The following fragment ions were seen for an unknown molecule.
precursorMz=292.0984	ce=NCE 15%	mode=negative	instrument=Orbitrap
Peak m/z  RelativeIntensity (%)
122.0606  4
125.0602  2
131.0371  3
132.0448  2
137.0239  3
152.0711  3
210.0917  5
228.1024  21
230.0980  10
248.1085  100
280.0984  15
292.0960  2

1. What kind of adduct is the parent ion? [M-H]-
2. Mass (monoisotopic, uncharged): 293.1063
3. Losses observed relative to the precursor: CO2 (carbon dioxide) to 248.1085
4. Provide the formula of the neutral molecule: C15H16FNO4
5. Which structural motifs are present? carboxylic acid, amide, benzene ring, aryl fluoride
6. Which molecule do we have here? 2-(2-fluorophenyl)-2-({7-oxabicyclo[2.2.1]heptan-2-yl}formamido)acetic acid
7. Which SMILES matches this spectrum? O=C(O)C(NC(=O)C1CC2CCC1O2)c1ccccc1F
